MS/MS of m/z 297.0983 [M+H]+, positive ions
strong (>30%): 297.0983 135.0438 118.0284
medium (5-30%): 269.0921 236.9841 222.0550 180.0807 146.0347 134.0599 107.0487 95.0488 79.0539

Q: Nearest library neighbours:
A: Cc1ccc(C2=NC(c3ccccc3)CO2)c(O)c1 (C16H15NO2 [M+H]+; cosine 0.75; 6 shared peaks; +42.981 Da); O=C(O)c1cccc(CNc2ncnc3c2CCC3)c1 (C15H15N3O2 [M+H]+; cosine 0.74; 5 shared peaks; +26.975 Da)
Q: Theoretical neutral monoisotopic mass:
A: 296.0909
Q: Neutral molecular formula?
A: C15H12N4O3
Q: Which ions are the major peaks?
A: 146.0347 C7H4N3O+; 135.0438 C8H7O2+; 134.0599 C8H8NO+; 107.0487 C7H7O+; 95.0488 C6H7O+; 79.0539 C6H7+
Q: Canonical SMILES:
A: O=C(O)c1cccc(CNC(=O)c2ccc3n[nH]nc3c2)c1
Q: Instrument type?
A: Orbitrap ID-X
Q: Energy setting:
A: merged NCE 20/30/60
